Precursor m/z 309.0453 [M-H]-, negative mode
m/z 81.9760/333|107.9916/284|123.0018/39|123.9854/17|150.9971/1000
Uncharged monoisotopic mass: 310.0524
Candidate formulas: C15H10N4O2S (+0.4 ppm), C17H11ClN2O2 (+5.4 ppm), C9H12F2N4O4S (-7.0 ppm), C14H12ClF5 (-7.1 ppm); 82 CHNOPSFCl formulas within 10 ppm
Predicted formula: C15H10N4O2S
MS2 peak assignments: 150.9971 C6H3N2OS-; 123.0018 C5H3N2S-
Predicted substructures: benzene ring; thiophene; pyrimidine
What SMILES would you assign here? c1(=O)c2sccc2ncn1Cc1nc2ccccc2[nH]c1=O
MS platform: Bruker timsTOF Pro 2
Collision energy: 60 eV
Collision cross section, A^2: 170.4
